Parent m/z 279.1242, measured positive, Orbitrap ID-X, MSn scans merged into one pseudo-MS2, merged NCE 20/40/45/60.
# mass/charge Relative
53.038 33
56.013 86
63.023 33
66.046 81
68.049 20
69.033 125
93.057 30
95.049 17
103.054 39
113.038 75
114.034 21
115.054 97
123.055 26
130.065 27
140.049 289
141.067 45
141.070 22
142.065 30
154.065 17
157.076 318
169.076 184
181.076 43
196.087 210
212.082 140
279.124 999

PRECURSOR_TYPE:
[M+H-H2O]+
Suggest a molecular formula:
C16H16N4O2
Inferred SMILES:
c1(C(O)c2ccccc2)cnn(Cc2noc(C3CC3)n2)c1
